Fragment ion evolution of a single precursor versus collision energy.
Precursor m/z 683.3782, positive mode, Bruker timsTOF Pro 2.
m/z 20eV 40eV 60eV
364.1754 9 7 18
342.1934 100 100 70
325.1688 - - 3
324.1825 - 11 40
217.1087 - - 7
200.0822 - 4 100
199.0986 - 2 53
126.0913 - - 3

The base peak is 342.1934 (C18H24N5O2+) when the collision energy is low and 200.0822 (C11H10N3O+) when it is high.
ADDUCT	[2M+H]+
FRAGMENTS	342.1934 C18H24N5O2+, 324.1825 C18H22N5O+, 200.0822 C11H10N3O+, 199.0986 C11H11N4+
FORMULA	C18H23N5O2
SMILES	CC1(C)NC(=O)CCC1NC(=O)CCc1nncn1-c1ccccc1
